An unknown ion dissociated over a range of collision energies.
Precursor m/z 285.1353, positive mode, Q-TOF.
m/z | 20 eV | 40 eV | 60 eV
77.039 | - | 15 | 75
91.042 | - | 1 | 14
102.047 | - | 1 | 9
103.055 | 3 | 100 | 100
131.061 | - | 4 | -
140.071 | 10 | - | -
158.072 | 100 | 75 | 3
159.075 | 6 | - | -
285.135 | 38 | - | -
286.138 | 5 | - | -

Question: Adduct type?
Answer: [M+H]+
Question: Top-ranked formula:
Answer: C15H16N4O2
Question: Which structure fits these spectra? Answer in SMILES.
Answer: CC1(C)CC(=O)N(Cc2cnn(-c3ccccc3)n2)C1=O
